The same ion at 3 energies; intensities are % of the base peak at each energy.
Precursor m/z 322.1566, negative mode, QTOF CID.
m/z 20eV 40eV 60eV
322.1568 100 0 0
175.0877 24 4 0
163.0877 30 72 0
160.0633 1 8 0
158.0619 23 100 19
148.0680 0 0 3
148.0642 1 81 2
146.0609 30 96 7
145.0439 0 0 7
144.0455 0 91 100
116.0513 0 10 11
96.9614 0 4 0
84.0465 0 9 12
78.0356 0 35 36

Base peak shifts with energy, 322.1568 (C19H20N3O2-) first, then 144.0455 (C9H6NO-) at the top of the ramp.
Adduct: [M-H]-
Fragments: 175.0877 C10H11N2O-, 163.0877 C9H11N2O-, 158.0619 C10H8NO-, 148.0642 C8H8N2O-, 146.0609 C9H8NO-, 144.0455 C9H6NO-, 116.0513 C8H6N-, 84.0465 C4H6NO-
Formula: C19H21N3O2
Smiles: CC(NC(=O)CCC1Cc2ccccc2NC1=O)c1ccncc1
